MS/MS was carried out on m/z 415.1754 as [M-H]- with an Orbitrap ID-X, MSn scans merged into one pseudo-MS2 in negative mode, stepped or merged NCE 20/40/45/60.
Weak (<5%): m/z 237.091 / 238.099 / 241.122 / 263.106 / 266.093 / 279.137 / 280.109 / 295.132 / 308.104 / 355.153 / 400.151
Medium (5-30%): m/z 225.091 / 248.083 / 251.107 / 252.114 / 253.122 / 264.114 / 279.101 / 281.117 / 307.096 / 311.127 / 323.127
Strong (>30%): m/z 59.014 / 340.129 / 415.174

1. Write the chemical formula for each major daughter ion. 340.129 C20H20O5-; 311.127 C19H19O4-; 307.096 C19H15O4-; 281.117 C18H17O3-; 59.014 C2H3O2-
2. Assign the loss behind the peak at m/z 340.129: C3H7O2
3. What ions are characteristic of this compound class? 59.014 = acetate or sugar cross-ring ion
4. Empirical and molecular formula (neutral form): C23H28O7
5. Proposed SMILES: COC(=O)C1(C)C(=O)C=CC2(C)c3c(O)cc(C(C)C)cc3C(O)C(OC(C)=O)C12
